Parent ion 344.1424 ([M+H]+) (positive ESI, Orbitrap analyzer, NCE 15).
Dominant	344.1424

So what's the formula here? C18H21N3O2S
What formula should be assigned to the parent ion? C18H22N3O2S+
In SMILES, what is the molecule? c1csc(-c2cc(CNC(=O)C3CCN(C(C)=O)CC3)ccn2)c1
